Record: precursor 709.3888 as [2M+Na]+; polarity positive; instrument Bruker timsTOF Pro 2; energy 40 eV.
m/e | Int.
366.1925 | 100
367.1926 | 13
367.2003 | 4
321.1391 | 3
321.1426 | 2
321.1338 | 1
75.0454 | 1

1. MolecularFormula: C18H25N5O2
2. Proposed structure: CN(C)CCN(CCc1ccccc1)C(=O)C(=O)Nc1ccn(C)n1
